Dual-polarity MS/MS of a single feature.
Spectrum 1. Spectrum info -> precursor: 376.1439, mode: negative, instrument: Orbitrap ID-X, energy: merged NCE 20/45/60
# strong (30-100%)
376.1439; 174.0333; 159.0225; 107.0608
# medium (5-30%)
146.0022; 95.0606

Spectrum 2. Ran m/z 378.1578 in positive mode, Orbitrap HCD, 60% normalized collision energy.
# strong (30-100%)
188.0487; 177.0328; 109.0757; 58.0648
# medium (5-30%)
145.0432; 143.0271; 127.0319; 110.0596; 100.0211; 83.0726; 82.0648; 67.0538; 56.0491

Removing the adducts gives 377.1512 from 376.1439 as [M-H]-; 377.1505 from 378.1578 as [M+H]+.
formula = C17H23N5O3S
fragments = from the [M-H]- precursor, 107.0608 C6H7N2-
smiles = CCn1cnc(S(=O)(=O)N2CCC(C(=O)Nc3ncccc3C)CC2)c1
